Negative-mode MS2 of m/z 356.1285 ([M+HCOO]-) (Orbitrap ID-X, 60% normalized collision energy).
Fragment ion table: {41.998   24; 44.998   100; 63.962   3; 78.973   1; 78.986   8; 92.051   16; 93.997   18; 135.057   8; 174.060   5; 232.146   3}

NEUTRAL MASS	311.1304
PRECURSOR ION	C15H22N3O5S-
FRAGMENTS	174.060 C7H12NO2S-, 135.057 C7H7N2O-, 93.997 CH4NO2S-, 92.051 C6H6N-, 78.986 CH3O2S-, 63.962 O2S-, 41.998 CNO-
DIAGNOSTIC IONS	41.998 = cyanate
FORMULA	C14H21N3O3S
RDBE	6
GROUPS	amide; sulfonamide; pyridine; piperidine
SMILES	CS(=O)(=O)N1CCC(CNC(=O)c2cccnc2C)CC1
